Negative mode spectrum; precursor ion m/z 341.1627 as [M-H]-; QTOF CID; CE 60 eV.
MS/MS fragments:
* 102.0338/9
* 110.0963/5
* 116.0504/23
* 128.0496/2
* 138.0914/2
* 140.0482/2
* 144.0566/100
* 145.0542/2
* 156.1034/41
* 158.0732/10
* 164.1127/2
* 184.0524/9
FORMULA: C18H22N4O3
SMILES: O=C(O)CCC1CCCN(C(=O)Cn2cnc(-c3ccccc3)n2)C1
